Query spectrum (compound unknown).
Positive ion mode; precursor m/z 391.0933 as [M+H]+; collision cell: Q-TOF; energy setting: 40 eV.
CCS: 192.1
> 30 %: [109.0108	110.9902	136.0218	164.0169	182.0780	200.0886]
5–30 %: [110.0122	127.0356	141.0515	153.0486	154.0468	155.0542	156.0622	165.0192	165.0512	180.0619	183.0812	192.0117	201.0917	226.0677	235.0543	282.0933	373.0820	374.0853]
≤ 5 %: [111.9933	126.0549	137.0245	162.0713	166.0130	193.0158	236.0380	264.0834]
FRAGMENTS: 200.0886 C10H12F2NO+; 192.0117 C9H6NO2S+; 182.0780 C10H10F2N+; 164.0169 C8H6NOS+; 136.0218 C7H6NS+
FORMULA: C19H16F2N2O3S
SMILES: O=C(Cc1coc(-c2cccs2)n1)N1CCOC(c2ccc(F)cc2F)C1
